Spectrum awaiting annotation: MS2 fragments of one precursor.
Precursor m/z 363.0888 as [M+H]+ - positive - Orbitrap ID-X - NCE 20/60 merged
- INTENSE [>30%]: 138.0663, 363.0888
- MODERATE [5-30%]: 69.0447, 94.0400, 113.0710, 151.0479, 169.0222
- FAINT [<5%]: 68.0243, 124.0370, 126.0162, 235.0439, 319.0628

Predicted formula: C11H12F6N4O3. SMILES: FC(F)(F)COc1nc(OCC(F)(F)F)nc(N2CCOCC2)n1.
